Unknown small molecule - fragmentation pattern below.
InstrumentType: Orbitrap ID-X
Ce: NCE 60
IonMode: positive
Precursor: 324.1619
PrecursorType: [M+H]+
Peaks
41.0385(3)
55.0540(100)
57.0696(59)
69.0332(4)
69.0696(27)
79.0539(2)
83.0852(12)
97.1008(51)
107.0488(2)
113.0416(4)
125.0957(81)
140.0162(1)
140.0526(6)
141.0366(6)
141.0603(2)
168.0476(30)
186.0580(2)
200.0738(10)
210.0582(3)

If [M+H]+ is correct, the neutral compound is 324.1619 - 1.0073 = 323.1546 Da.
For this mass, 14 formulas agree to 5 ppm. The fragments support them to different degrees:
C11H26N5O2PS +0.4 ppm, 99%
C10H22FN7O2S +2.0 ppm, 99%
C17H25NO3S -2.8 ppm, 100%
The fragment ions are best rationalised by C17H25NO3S (delta -2.8 ppm, RDBE 6).
Here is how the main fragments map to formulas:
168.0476 C8H10NOS+, loss of C9H16O2
125.0957 C8H13O+, loss of C9H13NO2S
97.1008 C7H13+, loss of C10H13NO3S
57.0696 C4H9+, loss of C13H17NO3S; butyl cation
55.0540 C4H7+, loss of C13H19NO3S
Cleavage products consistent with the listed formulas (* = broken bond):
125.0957 *C(=O)C1C(C)(C)C1(C)C
97.1008 *C1C(C)(C)C1(C)C
Answer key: methyl 4-ethyl-5-methyl-2-{[(2,2,3,3-tetramethylcyclopropyl)carbonyl]amino}-3-thiophenecarboxylate (C17H25NO3S); SMILES CCc1c(C)sc(NC(=O)C2C(C)(C)C2(C)C)c1C(=O)OC
